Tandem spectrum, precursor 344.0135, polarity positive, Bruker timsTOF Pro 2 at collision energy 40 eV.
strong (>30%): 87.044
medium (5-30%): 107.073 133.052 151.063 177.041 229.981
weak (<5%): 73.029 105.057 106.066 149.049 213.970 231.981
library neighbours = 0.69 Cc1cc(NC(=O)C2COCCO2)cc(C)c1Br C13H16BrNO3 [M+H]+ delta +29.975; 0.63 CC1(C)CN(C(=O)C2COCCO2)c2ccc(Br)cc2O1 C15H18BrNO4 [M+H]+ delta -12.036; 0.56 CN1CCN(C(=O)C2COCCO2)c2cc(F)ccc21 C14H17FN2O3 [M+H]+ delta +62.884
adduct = [M+H]+
formula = C13H14BrNO5
fragments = 229.981 C8H9BrNO2+; 151.063 C8H9NO2+; 133.052 C8H7NO+; 107.073 C7H9N+; 87.044 C4H7O2+
smiles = Cc1c(NC(=O)C2COCCO2)cc(Br)cc1C(=O)O
